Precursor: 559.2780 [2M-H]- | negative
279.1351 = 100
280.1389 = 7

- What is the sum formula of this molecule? C14H20N2O4
- Parent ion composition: C28H39N4O8-
- MS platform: Bruker timsTOF Pro 2
- CE: 20 eV
- CCS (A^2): 230.7
